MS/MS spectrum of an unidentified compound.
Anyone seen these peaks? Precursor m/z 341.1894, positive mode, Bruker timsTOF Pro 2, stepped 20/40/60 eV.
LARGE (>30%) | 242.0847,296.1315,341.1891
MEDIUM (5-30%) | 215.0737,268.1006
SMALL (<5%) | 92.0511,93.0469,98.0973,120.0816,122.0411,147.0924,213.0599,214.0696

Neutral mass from [M+H]+: 341.1894 - 1.0073 = 340.1821 Da.
Mass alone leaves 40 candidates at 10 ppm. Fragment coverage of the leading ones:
C17H28N2O3S +0.2 ppm, 99%
C18H21FN6 +2.8 ppm, 99%
C17H25FN2O4 +6.7 ppm, 98%
C13H24N8OS +8.1 ppm, 98%
Rather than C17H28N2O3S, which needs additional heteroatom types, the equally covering C18H21FN6 is selected (+2.8 ppm, RDBE 11).
Subformula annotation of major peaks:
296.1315 C16H15FN5+, loss of dimethylamine or ethylamine (C2H7N)
268.1006 C14H11FN5+, loss of C4H11N
242.0847 C12H9FN5+, loss of C6H13N
215.0737 C11H8FN4+, loss of C7H14N2
Substructure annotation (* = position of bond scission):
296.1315 *C1CCCN(c2ccc3nnc(-c4ccccc4F)n3n2)C1
215.0737 *c1ccc2nnc(-c3ccccc3F)n2n1
Our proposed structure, CN(C)C1CCCN(c2ccc3nnc(-c4ccccc4F)n3n2)C1, matches the formula C18H21FN6.
